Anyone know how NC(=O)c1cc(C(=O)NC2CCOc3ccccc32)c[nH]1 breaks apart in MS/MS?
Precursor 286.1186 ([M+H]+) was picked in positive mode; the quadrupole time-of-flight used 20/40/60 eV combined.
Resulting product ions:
133.0656 (1.000)  105.0699 (0.441)  154.0614 (0.187)  103.0541 (0.143)  79.0549 (0.127)  77.0390 (0.127)  120.0072 (0.055)  137.0374 (0.051)  128.0649 (0.048)  137.0337 (0.030)  208.0863 (0.029)
